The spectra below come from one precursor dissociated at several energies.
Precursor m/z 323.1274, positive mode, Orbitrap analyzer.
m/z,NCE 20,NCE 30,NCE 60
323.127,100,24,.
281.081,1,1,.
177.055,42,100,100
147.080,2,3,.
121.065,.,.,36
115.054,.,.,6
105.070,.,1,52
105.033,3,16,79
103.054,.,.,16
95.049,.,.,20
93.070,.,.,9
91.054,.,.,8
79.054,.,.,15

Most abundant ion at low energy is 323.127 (C20H19O4+); at high energy it is 177.055 (C10H9O3+).
ADDUCT	[M+H]+
FRAGMENTS	177.055 C10H9O3+, 121.065 C8H9O+, 105.070 C8H9+, 105.033 C7H5O+, 103.054 C8H7+, 79.054 C6H7+
FORMULA	C20H18O4
CLASS	Organooxygen compounds
SMILES	CCC(Oc1ccc2c(C)cc(=O)oc2c1)C(=O)c1ccccc1
